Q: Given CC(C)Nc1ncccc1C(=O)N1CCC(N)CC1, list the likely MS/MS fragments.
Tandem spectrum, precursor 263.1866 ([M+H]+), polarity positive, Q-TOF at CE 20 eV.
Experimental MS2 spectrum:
84.081 2 C5H10N+
101.108 2 C5H13N2+
121.040 7 C6H5N2O+
145.076 10 C9H9N2+
163.087 91 C9H11N2O+
221.140 16 C11H17N4O+
263.187 100 C14H23N4O+
